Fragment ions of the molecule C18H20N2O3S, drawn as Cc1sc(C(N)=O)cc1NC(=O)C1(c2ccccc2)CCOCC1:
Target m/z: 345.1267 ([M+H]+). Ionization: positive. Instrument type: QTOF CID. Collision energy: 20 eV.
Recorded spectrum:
<peaks>
• (345.127, 209)
• (161.097, 999)
• (157.044, 636)
• (143.086, 119)
• (131.086, 61)
• (117.071, 42)
• (105.071, 28)
• (91.056, 35)
</peaks>
